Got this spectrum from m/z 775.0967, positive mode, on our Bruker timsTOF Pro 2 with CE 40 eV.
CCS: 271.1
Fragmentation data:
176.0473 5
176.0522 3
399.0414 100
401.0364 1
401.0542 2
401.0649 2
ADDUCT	[2M+Na]+
NEUTRAL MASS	376.0529
PRECURSOR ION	C34H26F2N4NaO10S2+
FORMULA	C17H13FN2O5S
GROUPS	ester, sulfonamide, benzene ring, aryl fluoride
SMILES	NS(=O)(=O)c1ccc(C(=O)OCc2ncc(-c3ccc(F)cc3)o2)cc1
NAME	[5-(4-fluorophenyl)-1,3-oxazol-2-yl]methyl 4-sulfamoylbenzoate
